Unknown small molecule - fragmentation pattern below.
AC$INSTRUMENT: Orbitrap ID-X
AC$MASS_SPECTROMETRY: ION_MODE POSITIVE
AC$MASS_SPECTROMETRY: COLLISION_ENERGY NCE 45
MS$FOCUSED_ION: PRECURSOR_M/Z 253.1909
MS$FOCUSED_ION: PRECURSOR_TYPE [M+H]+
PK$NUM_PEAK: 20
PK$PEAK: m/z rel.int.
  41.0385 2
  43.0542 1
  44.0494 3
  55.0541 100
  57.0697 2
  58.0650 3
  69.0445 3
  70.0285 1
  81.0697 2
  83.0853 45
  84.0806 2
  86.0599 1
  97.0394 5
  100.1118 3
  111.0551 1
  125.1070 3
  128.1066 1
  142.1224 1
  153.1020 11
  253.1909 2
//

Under [M+H]+, neutral M equals 253.1909 - 1.0073 = 252.1836 Da.
How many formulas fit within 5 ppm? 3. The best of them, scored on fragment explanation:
C14H24N2O2 -0.6 ppm, 100%
C9H25ClN6 +2.8 ppm, 6%
C7H24N8S -3.3 ppm, 85%
m/z 153.1020 is explained by C14H24N2O2 as C8H13N2O+; no subformula of C7H24N8S matches it.
We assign C14H24N2O2, which fits the MS/MS peaks best (-0.6 ppm; RDBE = 4).
Here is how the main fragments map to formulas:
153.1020 C8H13N2O+, loss of C6H12O
97.0394 C4H5N2O+, loss of C10H20O
83.0853 C6H11+, loss of C8H14N2O2
55.0541 C4H7+, loss of C10H18N2O2
Hence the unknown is CC(C)CC1COC(C2=NC(CC(C)C)CO2)=N1, corresponding to C14H24N2O2.
